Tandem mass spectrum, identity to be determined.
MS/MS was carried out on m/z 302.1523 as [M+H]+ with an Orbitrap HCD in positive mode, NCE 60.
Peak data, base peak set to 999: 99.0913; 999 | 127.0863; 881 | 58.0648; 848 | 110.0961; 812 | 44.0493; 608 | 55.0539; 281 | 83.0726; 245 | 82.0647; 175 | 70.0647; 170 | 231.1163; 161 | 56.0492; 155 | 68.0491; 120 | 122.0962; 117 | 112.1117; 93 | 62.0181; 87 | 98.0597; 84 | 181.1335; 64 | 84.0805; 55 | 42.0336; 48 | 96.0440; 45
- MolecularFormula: C13H23N3O3S
- Tentative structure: S(=O)(=O)(NC1CCN(C2CCN(C)C2=O)CC1)C1CC1
